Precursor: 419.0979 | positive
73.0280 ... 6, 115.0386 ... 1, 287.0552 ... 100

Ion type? [M+H]+
Which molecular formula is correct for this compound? C20H18O10
Which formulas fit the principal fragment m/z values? 287.0552 C15H11O6+, 73.0280 C3H5O2+
Biosynthetic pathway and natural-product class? Shikimates and Phenylpropanoids > Flavonoids
Best-matching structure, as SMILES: O=c1c(OC2OCC(O)C(O)C2O)c(-c2ccc(O)cc2)oc2cc(O)cc(O)c12
Instrument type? Orbitrap ID-X
Energy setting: 15% (normalized)
